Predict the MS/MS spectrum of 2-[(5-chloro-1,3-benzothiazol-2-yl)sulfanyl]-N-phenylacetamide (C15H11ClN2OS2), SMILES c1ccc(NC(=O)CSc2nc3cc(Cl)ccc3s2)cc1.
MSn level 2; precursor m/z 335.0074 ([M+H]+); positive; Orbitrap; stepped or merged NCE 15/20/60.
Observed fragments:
high | 169.983 [C7H5ClNS+] 213.955 [C8H5ClNS2+] 241.950 [C9H5ClNOS2+]
mid | 106.065 [C7H8N+] 335.007 [C15H12ClN2OS2+]
low | 44.979 [CHS+] 150.010
